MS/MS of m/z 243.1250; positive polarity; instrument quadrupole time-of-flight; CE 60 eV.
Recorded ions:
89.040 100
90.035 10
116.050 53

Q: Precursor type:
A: [M+H]+
Q: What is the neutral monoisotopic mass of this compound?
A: 242.1168
Q: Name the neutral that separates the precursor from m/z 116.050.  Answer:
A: C5H9N3O
Q: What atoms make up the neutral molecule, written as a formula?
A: C13H14N4O
Q: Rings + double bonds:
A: 9
Q: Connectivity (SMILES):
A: C(#N)c1cccc(CNc2nnc(CCC)o2)c1
